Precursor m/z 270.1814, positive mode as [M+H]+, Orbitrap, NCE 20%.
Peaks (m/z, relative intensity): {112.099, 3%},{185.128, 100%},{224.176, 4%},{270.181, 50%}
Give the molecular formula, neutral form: C13H23N3O3
Proposed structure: CC(C(=O)O)N1CCN(C(C)C(=O)NC2CC2)CC1
